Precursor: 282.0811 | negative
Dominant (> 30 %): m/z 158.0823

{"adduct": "[M-H]-", "formula": "C13H17NO4S", "fragments": "158.0823 C7H12NO3-", "groups": "carboxylic acid, amide, thiophene", "smiles": "O=C(O)CN(C(=O)Cc1cccs1)C1CCOCC1", "instrument": "Bruker timsTOF Pro 2", "collision_energy": "20 eV", "ccs": "169.1"}
